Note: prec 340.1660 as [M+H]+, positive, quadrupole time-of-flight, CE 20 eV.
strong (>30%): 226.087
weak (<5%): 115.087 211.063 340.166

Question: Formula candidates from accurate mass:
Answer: C19H21N3O3 (+1.3 ppm), C9H22FN9O2S (-4.1 ppm), C13H22N7O2P (+4.3 ppm), C14H21F4N3O2 (+5.1 ppm), C12H26FN5OS2 (+7.2 ppm); 45 CHNOPSFCl formulas within 10 ppm
Question: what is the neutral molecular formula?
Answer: C19H21N3O3
Question: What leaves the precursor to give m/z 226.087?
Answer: C5H10N2O
Question: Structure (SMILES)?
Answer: COc1ccccc1Nc1ccccc1C(=O)N1CCC(C(N)=O)C1
Question: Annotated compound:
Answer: 1-{2-[(2-methoxyphenyl)amino]benzoyl}pyrrolidine-3-carboxamide
